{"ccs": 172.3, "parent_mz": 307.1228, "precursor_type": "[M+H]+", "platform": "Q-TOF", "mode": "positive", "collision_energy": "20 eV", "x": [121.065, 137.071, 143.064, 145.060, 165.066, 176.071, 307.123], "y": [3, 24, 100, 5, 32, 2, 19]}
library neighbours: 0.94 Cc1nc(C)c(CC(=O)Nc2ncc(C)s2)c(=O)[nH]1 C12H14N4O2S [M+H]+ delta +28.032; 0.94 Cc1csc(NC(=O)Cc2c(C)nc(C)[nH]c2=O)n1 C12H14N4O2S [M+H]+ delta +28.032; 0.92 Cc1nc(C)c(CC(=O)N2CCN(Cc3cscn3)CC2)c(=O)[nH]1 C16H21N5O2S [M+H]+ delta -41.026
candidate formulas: C14H18N4O2S (+1.6 ppm), C13H20ClFN2O3 (+2.9 ppm), C15H19N2O3P (+7.2 ppm), C10H20F2O8 (+9.5 ppm), C12H17F3N4S (+9.5 ppm); 42 CHNOPSFCl formulas within 10 ppm
formula: C14H18N4O2S
fragments: 165.066 C8H9N2O2+; 143.064 C6H11N2S+; 137.071 C7H9N2O+
smiles: c1(CC(=O)Nc2nc(C(C)C)cs2)c(C)nc(C)[nH]c1=O
name: 2-(2,4-dimethyl-6-oxo-1,6-dihydropyrimidin-5-yl)-N-[4-(propan-2-yl)-1,3-thiazol-2-yl]acetamide
